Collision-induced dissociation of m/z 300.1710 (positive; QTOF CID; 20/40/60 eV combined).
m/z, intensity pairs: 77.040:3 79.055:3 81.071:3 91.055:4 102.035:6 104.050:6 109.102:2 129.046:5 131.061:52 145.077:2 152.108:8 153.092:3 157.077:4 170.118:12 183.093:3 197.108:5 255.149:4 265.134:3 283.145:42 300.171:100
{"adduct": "[M+H]+", "formula": "C17H21N3O2", "smiles": "N#Cc1ccc(N2CCC(C3OCCC3C(N)=O)CC2)cc1"}
